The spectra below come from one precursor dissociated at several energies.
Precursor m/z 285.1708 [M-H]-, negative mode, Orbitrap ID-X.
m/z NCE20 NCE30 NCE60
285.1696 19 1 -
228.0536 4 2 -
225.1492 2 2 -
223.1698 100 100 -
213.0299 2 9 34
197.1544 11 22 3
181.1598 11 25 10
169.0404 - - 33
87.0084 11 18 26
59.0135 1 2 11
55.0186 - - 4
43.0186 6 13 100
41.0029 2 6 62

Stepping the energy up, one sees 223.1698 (C14H23O2-) lose its lead to 43.0186 (C2H3O-).
Suggest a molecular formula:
C15H26O5
Please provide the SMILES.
C=CCCCCCCCCC(C(=O)O)C(O)CC(=O)O
